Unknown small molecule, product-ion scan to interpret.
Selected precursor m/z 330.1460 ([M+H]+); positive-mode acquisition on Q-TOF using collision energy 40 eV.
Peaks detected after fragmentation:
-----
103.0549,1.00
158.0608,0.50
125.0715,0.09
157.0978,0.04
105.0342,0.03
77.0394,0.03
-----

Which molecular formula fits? C17H19N3O4
Inferred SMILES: COC(=O)CC1C(=O)NCCN1Cc1ncc(-c2ccccc2)o1
Compound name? methyl 2-{3-oxo-1-[(5-phenyl-1,3-oxazol-2-yl)methyl]piperazin-2-yl}acetate
